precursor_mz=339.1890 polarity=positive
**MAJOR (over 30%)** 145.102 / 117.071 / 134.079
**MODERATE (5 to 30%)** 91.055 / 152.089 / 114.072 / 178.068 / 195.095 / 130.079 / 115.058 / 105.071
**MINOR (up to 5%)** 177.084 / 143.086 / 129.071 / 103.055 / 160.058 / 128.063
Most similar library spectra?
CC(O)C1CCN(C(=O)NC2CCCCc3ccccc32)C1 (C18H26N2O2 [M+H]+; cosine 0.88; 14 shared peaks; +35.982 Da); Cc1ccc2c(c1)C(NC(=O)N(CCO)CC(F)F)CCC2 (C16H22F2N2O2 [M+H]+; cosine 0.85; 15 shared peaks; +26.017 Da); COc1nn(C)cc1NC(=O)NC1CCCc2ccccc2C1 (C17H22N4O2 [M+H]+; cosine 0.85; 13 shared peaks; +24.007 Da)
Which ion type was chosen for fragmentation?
[M+H]+
What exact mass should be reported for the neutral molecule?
338.1806
Candidate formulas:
C13H22N8O3 (+0.7 ppm), C16H29F2O3P (-1.5 ppm), C18H27FN2OS (-3.2 ppm), C18H24F2N2O2 (+3.4 ppm), C11H21F3N8O (+7.9 ppm); 33 CHNOPSFCl formulas within 10 ppm
Molecular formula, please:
C18H24F2N2O2
MS2 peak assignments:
195.095 C7H13F2N2O2+; 178.068 C7H10F2NO2+; 152.089 C6H12F2NO+; 134.079 C6H10F2N+; 117.071 C6H10FO+; 115.058 C6H8FO+; 114.072 C6H9FN+; 91.055 C4H8FO+
What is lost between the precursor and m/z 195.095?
C11H12
SMILES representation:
CC(NC(=O)N1CCC(O)(C(F)F)CC1)c1cccc(C2CC2)c1
Instrument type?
Bruker timsTOF Pro 2
Collision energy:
40 eV
Collision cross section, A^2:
183.9
